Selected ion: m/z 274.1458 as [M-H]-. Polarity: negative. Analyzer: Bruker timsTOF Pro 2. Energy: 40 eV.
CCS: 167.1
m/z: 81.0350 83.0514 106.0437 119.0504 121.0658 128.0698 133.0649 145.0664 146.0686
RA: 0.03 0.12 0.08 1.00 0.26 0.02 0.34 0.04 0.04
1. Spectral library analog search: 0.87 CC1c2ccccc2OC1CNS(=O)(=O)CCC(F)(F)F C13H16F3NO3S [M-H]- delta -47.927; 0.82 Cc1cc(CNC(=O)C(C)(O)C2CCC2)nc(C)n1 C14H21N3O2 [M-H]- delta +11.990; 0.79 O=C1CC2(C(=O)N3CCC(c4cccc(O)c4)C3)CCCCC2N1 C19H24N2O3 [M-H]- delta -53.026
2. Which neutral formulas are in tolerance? C9H21N7OS (+0.9 ppm), C16H21NO3 (+3.4 ppm), C11H19F2N5O (-9.8 ppm); 11 CHNOPSFCl formulas within 10 ppm
3. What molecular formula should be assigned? C16H21NO3
4. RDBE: 7
5. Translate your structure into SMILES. CC(NC(=O)C1(O)CCCC1)C1COc2ccccc21
6. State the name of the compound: N-[1-(2,3-dihydro-1-benzofuran-3-yl)ethyl]-1-hydroxycyclopentane-1-carboxamide
